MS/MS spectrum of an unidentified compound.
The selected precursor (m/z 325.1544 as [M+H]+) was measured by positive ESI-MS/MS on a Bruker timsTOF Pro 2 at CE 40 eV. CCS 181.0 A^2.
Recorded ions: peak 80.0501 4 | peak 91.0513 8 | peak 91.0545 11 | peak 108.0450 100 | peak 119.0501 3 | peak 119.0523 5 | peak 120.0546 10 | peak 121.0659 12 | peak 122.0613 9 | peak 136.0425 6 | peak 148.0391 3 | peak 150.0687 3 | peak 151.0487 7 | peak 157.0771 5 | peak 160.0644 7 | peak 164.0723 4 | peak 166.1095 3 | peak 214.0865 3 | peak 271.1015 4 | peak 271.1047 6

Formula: C19H20N2O3
Groups: amide, benzene ring, pyridine
Smiles: O=C(NCc1ccc(OCC2CC2)nc1)C1Cc2ccccc2O1
